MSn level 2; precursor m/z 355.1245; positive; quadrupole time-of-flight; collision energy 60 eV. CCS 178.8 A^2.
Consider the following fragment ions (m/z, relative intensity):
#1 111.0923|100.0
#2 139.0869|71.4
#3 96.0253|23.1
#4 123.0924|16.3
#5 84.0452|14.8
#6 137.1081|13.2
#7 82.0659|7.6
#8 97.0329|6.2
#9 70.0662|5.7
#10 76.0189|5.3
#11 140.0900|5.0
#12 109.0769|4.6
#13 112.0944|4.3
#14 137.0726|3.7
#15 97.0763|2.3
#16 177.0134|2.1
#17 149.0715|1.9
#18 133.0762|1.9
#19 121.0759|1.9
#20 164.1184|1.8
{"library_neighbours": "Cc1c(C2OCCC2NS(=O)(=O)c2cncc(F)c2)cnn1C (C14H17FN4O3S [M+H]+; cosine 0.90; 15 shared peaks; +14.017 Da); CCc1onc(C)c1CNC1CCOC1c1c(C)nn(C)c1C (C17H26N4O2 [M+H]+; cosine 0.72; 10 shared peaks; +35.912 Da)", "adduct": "[M+H]+", "neutral_mass": "354.1162", "formula": "C15H19FN4O3S", "precursor_ion": "C15H20FN4O3S+", "groups": "sulfonamide; pyridine; pyrazole; aryl fluoride", "smiles": "Cc1nn(C)c(C)c1C1OCCC1NS(=O)(=O)c1cncc(F)c1"}
